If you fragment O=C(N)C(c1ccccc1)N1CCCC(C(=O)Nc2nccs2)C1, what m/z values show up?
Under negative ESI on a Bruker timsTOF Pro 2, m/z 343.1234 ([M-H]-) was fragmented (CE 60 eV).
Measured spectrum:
**s [over 30%]** 97.994 242.131
**m [5 to 30%]** 95.051 99.002 150.067
**w [up to 5%]** 183.013
